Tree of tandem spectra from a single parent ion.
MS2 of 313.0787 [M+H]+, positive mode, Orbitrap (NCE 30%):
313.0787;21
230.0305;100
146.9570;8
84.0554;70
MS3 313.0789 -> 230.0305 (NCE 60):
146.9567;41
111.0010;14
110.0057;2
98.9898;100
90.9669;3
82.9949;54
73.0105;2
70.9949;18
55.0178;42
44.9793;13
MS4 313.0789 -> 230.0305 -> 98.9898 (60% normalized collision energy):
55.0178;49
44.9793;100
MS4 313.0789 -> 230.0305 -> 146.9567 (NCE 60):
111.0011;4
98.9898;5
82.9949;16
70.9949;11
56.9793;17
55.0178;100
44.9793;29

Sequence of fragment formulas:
C12H17N4O2S2+ -(C3H5N3)-> C9H12NO2S2+ -(C5H9N)-> C4H3O2S2+
{"formula": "C12H16N4O2S2", "name": "2-(4-METHYL-4H-1,2,4-TRIAZOL-3-YL)-1-(THIOPHENE-2-SULFONYL)PIPERIDINE", "smiles": "Cn1cnnc1C1CCCCN1S(=O)(=O)c1cccs1"}
